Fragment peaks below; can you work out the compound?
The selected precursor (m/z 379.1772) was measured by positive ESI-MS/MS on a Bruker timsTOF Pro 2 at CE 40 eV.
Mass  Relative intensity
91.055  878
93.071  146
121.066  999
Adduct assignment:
[M+H]+
Fragment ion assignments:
121.066 C8H9O+; 93.071 C7H9+; 91.055 C7H7+
If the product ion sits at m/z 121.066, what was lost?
C13H14N4O2
Diagnostic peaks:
91.055 = benzyl/tropylium
Identify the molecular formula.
C21H22N4O3
DBE:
13
Structure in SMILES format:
c1(CN2CCN(C(=O)c3cccc(-c4nnco4)c3)CC2)ccccc1OC
